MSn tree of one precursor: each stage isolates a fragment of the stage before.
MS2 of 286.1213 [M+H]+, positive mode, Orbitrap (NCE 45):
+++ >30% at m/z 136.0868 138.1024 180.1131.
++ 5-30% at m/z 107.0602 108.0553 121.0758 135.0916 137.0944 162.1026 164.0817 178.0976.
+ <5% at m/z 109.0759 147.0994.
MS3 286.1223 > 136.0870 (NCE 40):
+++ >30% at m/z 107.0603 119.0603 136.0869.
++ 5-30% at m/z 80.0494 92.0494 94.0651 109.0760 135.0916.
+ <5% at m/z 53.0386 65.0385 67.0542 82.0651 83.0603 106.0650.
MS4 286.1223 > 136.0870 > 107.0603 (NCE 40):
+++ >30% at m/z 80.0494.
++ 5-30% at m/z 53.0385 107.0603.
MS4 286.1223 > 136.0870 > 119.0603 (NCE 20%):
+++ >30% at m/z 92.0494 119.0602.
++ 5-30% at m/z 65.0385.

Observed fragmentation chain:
C12H20N3O3S+ -(C5H10O3S)-> C7H10N3+ -(CH3N)-> C6H7N2+
C12H20N3O3S+ -(C5H10O3S)-> C7H10N3+ -(H3N)-> C7H7N2+
- Candidate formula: C12H19N3O3S
- Inferred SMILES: c12nn(C)c(NC(=O)CS(=O)(=O)C(C)C)c1CCC2
